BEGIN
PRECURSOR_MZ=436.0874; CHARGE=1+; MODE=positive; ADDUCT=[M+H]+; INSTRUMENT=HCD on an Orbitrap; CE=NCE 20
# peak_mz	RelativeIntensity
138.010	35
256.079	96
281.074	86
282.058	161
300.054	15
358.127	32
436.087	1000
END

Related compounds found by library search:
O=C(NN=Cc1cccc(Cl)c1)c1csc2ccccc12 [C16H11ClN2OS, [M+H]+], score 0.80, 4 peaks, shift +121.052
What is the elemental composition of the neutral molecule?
C23H18ClN3O2S
Translate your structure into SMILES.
O=C(NN=Cc1ccc(Cl)cc1)c1ccc(N2C(=O)CSC2c2ccccc2)cc1
